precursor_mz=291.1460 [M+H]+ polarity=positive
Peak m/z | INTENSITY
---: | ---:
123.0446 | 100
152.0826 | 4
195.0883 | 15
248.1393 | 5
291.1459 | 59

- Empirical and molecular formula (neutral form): C14H18N4O3
- Peak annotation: 248.1393 C13H18N3O2+; 195.0883 C8H11N4O2+; 123.0446 C7H7O2+
- Functional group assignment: amide, piperidine, furan
- Assigned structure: CCc1occc1C(=O)N1CCCC(c2nnc(N)o2)C1
- Which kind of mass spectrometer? Bruker timsTOF Pro 2
- Which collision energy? 20 eV
- Collision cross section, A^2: 164.2
